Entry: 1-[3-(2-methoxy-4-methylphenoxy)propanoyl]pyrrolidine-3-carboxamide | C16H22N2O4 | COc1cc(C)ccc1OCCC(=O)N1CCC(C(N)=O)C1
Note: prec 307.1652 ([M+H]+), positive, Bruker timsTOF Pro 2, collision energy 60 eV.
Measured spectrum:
m/z	intensité	attribution
68.049	113	C4H6N+
69.033	83	C4H5O+
70.065	373	C4H8N+
77.038	80	C6H5+
78.046	75	C6H6+
86.060	207	C4H8NO+
91.054	215	C7H7+
96.044	184	C5H6NO+
96.081	73	C6H10N+
98.060	739	C5H8NO+
106.041	66	C7H6O+
115.086	80	C5H11N2O+
123.080	58	C8H11O+
124.039	148	C6H6NO2+
135.044	594	C8H7O2+
136.052	999	C8H8O2+
Collision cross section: 173.5
